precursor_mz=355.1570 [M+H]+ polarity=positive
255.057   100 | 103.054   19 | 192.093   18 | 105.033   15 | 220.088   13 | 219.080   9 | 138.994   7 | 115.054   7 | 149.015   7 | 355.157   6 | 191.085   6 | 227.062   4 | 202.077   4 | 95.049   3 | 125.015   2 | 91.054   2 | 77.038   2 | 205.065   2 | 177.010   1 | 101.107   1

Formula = C21H23ClN2O
Smiles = CN1CCN(C2=C(c3ccccc3)CCOc3cc(Cl)ccc32)CC1
Instrument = Orbitrap ID-X
Collision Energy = NCE 15/20/60 merged
